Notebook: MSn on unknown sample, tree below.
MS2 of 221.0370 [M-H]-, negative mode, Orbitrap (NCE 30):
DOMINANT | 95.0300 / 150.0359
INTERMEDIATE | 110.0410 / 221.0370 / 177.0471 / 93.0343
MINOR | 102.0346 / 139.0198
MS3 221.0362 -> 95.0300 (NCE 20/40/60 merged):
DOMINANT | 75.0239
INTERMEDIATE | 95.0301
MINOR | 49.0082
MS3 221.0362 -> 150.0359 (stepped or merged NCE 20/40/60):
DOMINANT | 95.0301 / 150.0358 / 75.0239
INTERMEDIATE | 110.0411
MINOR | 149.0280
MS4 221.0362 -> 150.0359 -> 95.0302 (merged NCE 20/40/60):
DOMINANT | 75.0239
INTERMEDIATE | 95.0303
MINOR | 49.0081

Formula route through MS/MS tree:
C10H6FN2O3- -(C4H2N2O3)-> C6H4F-
formula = C10H7FN2O3
smiles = c1(O)cn(-c2ccccc2F)nc1C(=O)O
